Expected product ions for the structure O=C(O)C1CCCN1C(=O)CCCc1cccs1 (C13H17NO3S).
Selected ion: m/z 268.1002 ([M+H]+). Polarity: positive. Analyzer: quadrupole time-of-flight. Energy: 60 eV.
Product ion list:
m/z: 70.065 77.039 85.011 91.054 97.011 111.027 134.019 135.026
Height: 9 3 2 19 100 4 2 6
annotation: [C4H8N+] - [C4H5S+] - [C5H5S+] [C6H7S+] [C8H6S+] [C8H7S+]
Collision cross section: 156.1
